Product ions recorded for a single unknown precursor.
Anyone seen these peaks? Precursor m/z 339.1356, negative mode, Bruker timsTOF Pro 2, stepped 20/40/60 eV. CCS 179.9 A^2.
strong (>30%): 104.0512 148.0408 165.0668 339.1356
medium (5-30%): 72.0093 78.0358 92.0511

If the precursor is [M-H]-, then M = 339.1356 + 1.0073 = 340.1429 Da.
10 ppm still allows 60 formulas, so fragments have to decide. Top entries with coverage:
C12H20N8O2S -0.3 ppm, 100%
C19H20N2O4 +1.7 ppm, 100%
C16H21FN2O5 -1.7 ppm, 100%
C14H21ClN6O2 +4.2 ppm, 100%
C13H21N6O3P +4.7 ppm, 100%
Fragment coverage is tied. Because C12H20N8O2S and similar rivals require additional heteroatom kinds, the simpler C19H20N2O4 is chosen (+1.7 ppm; RDBE 11).
The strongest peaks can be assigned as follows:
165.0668 C8H9N2O2-, loss of C11H10O2
148.0408 C8H6NO2-, loss of C11H13NO2
104.0512 C7H6N-, loss of C12H13NO4
92.0511 C6H6N-, loss of C13H13NO4
78.0358 C5H4N-, loss of C14H15NO4
72.0093 C2H2NO2-, loss of C17H17NO2
The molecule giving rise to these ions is O=C(Cc1ccc2c(c1)CCCO2)NC(Cc1ccncc1)C(=O)O (C19H20N2O4).
